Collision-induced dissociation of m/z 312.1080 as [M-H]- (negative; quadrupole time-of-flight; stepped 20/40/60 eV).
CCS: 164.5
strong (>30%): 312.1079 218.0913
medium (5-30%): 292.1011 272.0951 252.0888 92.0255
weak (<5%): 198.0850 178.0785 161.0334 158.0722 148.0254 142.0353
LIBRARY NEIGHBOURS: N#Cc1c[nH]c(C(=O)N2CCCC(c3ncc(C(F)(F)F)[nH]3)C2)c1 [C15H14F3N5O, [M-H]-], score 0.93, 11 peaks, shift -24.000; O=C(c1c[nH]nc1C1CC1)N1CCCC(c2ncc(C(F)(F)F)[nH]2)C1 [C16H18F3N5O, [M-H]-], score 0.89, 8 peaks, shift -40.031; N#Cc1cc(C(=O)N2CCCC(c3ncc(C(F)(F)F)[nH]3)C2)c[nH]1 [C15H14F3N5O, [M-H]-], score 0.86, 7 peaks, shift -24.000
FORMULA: C13H14F3N5O
PRECURSOR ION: C13H13F3N5O-
SMILES: O=C(c1cc[nH]n1)N1CCCC(c2ncc(C(F)(F)F)[nH]2)C1
